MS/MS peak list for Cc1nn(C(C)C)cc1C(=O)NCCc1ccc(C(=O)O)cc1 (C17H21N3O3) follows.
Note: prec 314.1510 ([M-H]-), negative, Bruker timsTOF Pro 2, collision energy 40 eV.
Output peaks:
<mzs>81.0460 91.0551 107.0608 108.0333 109.0411 123.0929 124.0518 125.0728 135.0461 228.1151</mzs>
<intensities>88 7 2 6 4 10 29 4 3 100</intensities>
